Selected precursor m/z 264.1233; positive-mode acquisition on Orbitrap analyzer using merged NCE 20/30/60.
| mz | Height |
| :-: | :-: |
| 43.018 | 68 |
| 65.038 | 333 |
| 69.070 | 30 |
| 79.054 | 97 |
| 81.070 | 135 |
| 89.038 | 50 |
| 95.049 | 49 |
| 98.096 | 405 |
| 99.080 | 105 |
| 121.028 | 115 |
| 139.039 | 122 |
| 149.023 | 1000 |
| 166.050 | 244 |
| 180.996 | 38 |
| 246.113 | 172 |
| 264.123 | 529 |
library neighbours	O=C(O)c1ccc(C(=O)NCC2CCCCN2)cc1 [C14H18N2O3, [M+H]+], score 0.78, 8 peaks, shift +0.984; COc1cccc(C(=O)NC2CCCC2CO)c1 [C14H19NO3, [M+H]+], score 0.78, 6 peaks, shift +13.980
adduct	[M+H]+
formula	C14H17NO4
precursor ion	C14H18NO4+
fragments	149.023 C8H5O3+; 98.096 C6H12N+; 65.038 C5H5+
name	4-[(2,2-dimethyloxolan-3-yl)carbamoyl]benzoic acid
smiles	CC1(C)OCCC1NC(=O)c1ccc(C(=O)O)cc1
